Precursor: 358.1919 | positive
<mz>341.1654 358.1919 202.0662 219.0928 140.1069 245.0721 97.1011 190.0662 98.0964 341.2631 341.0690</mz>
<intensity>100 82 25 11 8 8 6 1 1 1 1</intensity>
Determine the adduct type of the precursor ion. [M+H]+
Chemical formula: C20H24FN3O2
Structure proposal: CC1(N)CCCCC1C(=O)NCc1ccc(Oc2cccnc2)c(F)c1
Instrument: Orbitrap ID-X
Collision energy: NCE 20
